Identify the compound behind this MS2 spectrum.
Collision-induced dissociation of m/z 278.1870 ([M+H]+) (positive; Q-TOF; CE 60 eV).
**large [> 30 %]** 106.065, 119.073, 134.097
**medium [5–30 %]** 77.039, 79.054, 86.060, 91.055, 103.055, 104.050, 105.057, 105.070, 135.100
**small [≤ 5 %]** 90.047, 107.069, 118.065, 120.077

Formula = C15H23N3O2
Smiles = CCc1cccc(NC(=O)CN(C)CCC(=O)NC)c1
